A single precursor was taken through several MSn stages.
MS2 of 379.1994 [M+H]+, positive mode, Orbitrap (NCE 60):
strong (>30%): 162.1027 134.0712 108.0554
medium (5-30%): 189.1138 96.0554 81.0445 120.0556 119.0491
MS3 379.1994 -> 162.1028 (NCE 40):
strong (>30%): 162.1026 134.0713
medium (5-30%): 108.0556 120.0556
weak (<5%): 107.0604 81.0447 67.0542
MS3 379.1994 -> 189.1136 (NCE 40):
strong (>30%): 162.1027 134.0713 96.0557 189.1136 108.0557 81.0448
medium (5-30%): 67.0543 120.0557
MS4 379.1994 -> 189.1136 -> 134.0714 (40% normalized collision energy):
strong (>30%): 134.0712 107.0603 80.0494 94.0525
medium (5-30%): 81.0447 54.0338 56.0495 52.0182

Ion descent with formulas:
C19H23N8O+ -(C10H11N5O)-> C9H12N3+
C19H23N8O+ -(C9H10N4O)-> C10H13N4+ -(C3H5N)-> C7H8N3+
So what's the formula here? C19H22N8O
What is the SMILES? Cc1ccc(-c2nnn(CC(=O)NC3CCCN(c4cccnn4)C3)n2)cc1
